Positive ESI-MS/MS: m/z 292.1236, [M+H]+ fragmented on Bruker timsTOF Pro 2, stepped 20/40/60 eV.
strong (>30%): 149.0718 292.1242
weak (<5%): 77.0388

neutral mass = 291.1154
formula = C13H17N5OS
groups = amide, pyrazole
smiles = c1(NC(=O)c2cc3n(n2)CCCC3)nnc(C(C)C)s1
